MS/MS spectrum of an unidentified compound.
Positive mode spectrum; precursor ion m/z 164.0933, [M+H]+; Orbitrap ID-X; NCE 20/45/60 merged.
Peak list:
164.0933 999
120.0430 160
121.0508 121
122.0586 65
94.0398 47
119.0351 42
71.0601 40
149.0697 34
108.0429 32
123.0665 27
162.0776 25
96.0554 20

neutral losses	C2H7N (dimethylamine or ethylamine) to 119.0351
formula	C7H9N5
smiles	c1nc(N(C)C)c2[nH]cnc2n1
name	6-dimethylaminopurine
